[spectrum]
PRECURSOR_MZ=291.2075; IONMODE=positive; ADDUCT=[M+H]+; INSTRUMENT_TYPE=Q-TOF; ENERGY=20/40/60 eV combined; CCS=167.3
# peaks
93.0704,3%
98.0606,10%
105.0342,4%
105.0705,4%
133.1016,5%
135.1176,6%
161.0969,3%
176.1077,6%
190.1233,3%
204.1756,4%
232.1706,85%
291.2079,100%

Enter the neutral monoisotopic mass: 290.1994. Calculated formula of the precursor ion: C17H27N2O2+. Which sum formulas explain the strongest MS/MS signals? 232.1706 C15H22NO+, 135.1176 C10H15+, 98.0606 C5H8NO+. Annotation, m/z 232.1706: C15H22NO+. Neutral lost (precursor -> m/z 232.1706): C2H5NO. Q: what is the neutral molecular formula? C17H26N2O2. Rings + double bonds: 6. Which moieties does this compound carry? amide; pyrrolidine. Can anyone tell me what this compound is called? N-[3-(pyrrolidine-1-carbonyl)adamantan-1-yl]acetamide. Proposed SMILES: CC(=O)NC12CC3CC(C1)CC(C(=O)N1CCCC1)(C3)C2.
